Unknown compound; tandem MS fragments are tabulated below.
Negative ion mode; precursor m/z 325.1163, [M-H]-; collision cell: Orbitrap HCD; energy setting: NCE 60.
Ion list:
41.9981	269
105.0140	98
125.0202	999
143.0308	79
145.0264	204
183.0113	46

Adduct [M-H]- -> M = 325.1163 + 1.0073 = 326.1236 Da
Mass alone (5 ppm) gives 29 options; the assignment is C16H17F3N2O2, error -2.0 ppm, RDBE 8.
Fragment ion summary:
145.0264 C7H4F3-, loss of C9H12N2O2
125.0202 C7H3F2-, loss of C9H13FN2O2
105.0140 C7H2F-, loss of C9H14F2N2O2
41.9981 CNO-, loss of C15H16F3NO; cyanate
Result: 3-(difluoromethyl)-2-fluoro-N-{6-oxo-5-azaspiro[3.5]nonan-9-yl}benzamide | C16H17F3N2O2 | c1ccc(C(F)F)c(F)c1C(=O)NC1CCC(=O)NC12CCC2
